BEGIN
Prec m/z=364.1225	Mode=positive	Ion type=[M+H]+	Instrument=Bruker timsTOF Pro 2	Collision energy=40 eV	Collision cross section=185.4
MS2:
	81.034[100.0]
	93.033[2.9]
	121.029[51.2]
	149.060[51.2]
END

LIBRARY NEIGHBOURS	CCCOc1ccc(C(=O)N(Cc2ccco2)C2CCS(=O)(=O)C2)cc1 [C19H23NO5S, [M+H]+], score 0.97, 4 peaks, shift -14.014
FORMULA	C18H21NO5S
PRECURSOR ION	C18H22NO5S+
FRAGMENTS	149.060 C9H9O2+; 121.029 C7H5O2+; 81.034 C5H5O+
GROUPS	amide, sulfone, benzene ring, furan
SMILES	CCOc1ccc(C(=O)N(Cc2ccco2)C2CCS(=O)(=O)C2)cc1
